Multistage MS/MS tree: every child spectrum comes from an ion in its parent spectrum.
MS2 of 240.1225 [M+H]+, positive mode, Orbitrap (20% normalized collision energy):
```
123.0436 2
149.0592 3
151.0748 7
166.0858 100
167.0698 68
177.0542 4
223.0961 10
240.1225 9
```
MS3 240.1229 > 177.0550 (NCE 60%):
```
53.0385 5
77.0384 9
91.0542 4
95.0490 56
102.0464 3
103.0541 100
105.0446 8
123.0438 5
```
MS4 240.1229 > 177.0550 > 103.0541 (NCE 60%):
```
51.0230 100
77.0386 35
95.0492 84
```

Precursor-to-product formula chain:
C12H18NO4+ -(C2H9NO)-> C10H9O3+ -(C2H2O3)-> C8H7+
{"formula": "C12H17NO4", "class": "Benzenoids > Benzene and substituted derivatives > Phenethylamines", "smiles": "CCOC(=O)C(C)(N)Cc1ccc(O)c(O)c1", "name": "Methyldopate"}
